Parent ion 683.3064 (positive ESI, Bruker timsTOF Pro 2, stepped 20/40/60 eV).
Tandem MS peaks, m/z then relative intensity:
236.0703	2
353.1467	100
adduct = [2M+Na]+
formula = C18H22N2O4
smiles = O=C(NCCOc1ccc2ccccc2c1)N1CCOC(CO)C1
